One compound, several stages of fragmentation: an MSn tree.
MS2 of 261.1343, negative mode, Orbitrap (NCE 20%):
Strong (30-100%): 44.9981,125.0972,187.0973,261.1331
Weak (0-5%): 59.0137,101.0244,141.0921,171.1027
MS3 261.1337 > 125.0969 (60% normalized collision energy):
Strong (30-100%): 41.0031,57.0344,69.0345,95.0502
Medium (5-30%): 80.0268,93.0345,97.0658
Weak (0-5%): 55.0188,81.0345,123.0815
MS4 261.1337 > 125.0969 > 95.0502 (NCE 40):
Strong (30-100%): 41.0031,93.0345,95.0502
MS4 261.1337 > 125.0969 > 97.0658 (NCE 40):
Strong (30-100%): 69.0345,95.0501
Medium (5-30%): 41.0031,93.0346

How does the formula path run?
C12H21O6- -(C4H8O5)-> C8H13O- -(C2H6)-> C6H7O-
C12H21O6- -(C4H8O5)-> C8H13O- -(C2H4)-> C6H9O-
ADDUCT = [M+HCOO]-
FORMULA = C11H20O4
CLASS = Fatty alcohols
SMILES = CCCCCC(O)C1CC(CO)OC1=O
